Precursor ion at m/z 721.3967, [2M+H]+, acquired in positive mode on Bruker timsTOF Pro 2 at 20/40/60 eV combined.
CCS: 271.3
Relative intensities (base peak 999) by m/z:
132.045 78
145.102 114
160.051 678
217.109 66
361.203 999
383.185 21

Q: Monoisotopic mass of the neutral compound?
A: 360.1950
Q: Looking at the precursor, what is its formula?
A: C44H49N8O2+
Q: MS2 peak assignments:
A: 361.203 C22H25N4O+; 217.109 C11H13N4O+; 160.051 C8H6N3O+; 145.102 C11H13+
Q: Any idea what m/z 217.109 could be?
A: C11H13N4O+
Q: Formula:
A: C22H24N4O
Q: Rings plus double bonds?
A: 13
Q: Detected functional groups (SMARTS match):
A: amide; benzene ring
Q: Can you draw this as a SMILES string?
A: Cc1ccccc1C1CC(N(C(=O)c2ccc3c(c2)nnn3C)C2CC2)C1
